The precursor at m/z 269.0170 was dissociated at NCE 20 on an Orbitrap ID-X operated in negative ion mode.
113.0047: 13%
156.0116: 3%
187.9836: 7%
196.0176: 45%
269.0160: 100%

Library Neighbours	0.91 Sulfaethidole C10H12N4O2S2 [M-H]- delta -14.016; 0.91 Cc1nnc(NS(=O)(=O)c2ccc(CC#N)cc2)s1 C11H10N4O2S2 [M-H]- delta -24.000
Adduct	[M-H]-
Formula	C9H10N4O2S2
Class	Benzenesulfonamides
Name	sulfamethizole
Smiles	Cc1nnc(NS(=O)(=O)c2ccc(N)cc2)s1
